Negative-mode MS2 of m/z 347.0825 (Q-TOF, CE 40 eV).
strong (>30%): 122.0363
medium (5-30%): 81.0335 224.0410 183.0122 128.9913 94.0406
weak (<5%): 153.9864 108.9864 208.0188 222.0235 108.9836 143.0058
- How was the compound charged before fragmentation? [M-H]-
- Exact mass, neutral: 348.0902
- Which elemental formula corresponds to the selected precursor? C15H13ClFN6O-
- Main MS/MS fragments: 224.0410 C10H8ClFN3-, 128.9913 C6H3ClF-, 122.0363 C5H4N3O-, 94.0406 C4H4N3-
- How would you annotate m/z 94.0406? C4H4N3-
- Single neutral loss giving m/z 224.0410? C5H5N3O
- Empirical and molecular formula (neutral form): C15H14ClFN6O
- Anyone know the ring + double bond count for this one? 11
- Groups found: urea, benzene ring, pyrazole, aryl fluoride, aryl chloride
- Report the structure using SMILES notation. Cc1n[nH]cc1NC(=O)Nc1ccnn1Cc1ccc(Cl)c(F)c1
- Name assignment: 1-{1-[(4-chloro-3-fluorophenyl)methyl]-1H-pyrazol-5-yl}-3-(3-methyl-1H-pyrazol-4-yl)urea
